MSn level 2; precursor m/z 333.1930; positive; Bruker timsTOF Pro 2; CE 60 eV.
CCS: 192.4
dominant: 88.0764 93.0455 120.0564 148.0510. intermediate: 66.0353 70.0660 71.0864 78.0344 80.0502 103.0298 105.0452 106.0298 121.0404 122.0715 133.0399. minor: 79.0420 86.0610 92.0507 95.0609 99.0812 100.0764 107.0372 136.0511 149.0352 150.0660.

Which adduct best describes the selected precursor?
[M+H]+
State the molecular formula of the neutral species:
C17H24N4O3
Give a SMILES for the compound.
CCC(C)Cc1nc(-c2cc(CN3CCOCC3)c[nH]c2=O)no1
